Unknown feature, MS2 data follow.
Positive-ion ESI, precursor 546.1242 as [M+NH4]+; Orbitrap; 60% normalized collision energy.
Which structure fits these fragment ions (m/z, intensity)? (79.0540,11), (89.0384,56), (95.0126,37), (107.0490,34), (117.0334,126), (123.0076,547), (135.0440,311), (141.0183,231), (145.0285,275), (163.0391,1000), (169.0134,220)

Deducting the [M+NH4]+ adduct from the precursor gives 546.1242 - 18.0338 = 528.0904 Da.
Candidates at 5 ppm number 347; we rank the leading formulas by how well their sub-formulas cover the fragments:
C25H20O13 0.0 ppm, 100%
C21H16F4N4O8 -0.1 ppm, 100%
C19H13FN10O8 +0.4 ppm, 100%
C23H22F2O10S +0.4 ppm, 100%
Result: C25H20O13 (0.0 ppm, RDBE 16). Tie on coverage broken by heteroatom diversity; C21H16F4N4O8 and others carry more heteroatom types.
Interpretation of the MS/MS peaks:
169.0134 C7H5O5+, loss of C18H19NO8
163.0391 C9H7O3+, loss of C16H17NO10; caffeoyl acylium
145.0285 C9H5O2+, loss of C16H19NO11
141.0183 C6H5O4+, loss of C19H19NO9
135.0440 C8H7O2+, loss of C17H17NO11
123.0076 C6H3O3+, loss of C19H21NO10
117.0334 C8H5O+, loss of C17H19NO12
Observed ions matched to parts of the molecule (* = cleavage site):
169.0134 *C1C=C(C(=O)O)OC(C(=O)O)C1*
Natural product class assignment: Shikimates and Phenylpropanoids; Phenylpropanoids (C6-C3); Cinnamic acids and derivatives
Known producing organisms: Ipomoea batatas
The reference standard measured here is (2S,3R,4R)-3,4-bis[[(E)-3-(3,4-dihydroxyphenyl)prop-2-enoyl]oxy]-3,4-dihydro-2H-pyran-2,6-dicarboxylic acid, C25H20O13, O=C(C=Cc1ccc(O)c(O)c1)OC1C=C(C(=O)O)OC(C(=O)O)C1OC(=O)C=Cc1ccc(O)c(O)c1.
